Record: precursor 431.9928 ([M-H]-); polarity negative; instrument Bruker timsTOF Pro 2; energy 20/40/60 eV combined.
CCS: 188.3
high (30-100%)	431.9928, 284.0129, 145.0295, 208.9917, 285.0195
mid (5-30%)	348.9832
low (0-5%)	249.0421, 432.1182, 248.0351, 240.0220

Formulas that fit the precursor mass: C17H11ClF3NO5S (+0.5 ppm), C12H12Cl2F3N5O3S (+2.5 ppm), C10H10F3N5O7S2 (+6.2 ppm), C20H7ClF3NO5 (+8.3 ppm), C12H10Cl2FN9O2S (-8.9 ppm); 283 CHNOPSFCl formulas within 10 ppm. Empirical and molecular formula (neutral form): C17H11ClF3NO5S. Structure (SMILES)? O=c1ccc2cc(S(=O)(=O)Nc3cc(Cl)ccc3OCC(F)(F)F)ccc2o1.
